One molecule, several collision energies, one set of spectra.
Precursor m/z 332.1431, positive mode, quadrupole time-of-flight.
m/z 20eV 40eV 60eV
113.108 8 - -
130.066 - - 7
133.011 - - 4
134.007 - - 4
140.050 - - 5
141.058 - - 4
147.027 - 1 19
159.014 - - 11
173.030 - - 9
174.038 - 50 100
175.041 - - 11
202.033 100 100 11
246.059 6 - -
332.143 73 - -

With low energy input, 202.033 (C11H8NOS+) is the prominent product ion; with high energy input, 174.038 (C10H8NS+) is.
Question: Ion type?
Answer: [M+H]+
Question: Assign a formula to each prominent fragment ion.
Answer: 202.033 C11H8NOS+; 174.038 C10H8NS+; 159.014 C9H5NS+
Question: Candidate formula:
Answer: C17H21N3O2S
Question: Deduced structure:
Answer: Cc1csc(-c2ccc(C(=O)N3CCN(CCO)CC3)cc2)n1
